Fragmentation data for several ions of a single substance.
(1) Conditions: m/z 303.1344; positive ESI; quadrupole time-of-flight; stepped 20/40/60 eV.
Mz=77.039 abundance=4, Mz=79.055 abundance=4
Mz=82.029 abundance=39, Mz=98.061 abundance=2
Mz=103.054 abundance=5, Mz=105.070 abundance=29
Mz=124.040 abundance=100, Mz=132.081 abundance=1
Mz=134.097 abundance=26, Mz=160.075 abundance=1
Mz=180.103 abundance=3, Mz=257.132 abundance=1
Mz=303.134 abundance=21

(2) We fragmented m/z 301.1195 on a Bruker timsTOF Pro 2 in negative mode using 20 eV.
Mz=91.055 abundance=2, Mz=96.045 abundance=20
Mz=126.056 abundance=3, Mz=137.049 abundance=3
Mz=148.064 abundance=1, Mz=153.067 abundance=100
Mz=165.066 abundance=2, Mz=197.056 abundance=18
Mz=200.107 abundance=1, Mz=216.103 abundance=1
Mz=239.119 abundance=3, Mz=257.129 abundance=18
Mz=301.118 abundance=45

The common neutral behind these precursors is 302.1271 from 303.1344 as [M+H]+, 302.1268 from 301.1195 as [M-H]-.
Elemental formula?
C16H18N2O4
Fragmentation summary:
from the [M+H]+ precursor, 134.097 C9H12N+, 124.040 C6H6NO2+, 105.070 C8H9+, 103.054 C8H7+, 82.029 C4H4NO+
Annotation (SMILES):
Cc1noc(C)c1C(=O)N(CCc1ccccc1)CC(=O)O
